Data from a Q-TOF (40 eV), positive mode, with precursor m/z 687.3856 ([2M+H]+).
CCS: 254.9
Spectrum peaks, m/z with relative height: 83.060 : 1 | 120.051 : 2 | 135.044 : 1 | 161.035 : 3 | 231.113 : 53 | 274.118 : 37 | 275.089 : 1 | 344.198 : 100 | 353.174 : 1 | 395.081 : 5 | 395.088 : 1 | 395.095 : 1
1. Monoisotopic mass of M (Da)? 343.1896
2. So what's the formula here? C19H25N3O3
3. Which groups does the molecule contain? amide; benzene ring; pyrrolidine; imidazole
4. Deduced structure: CC(C)(C)Cn1c(=O)[nH]c2cccc(C(=O)N3CCC4(COC4)C3)c21
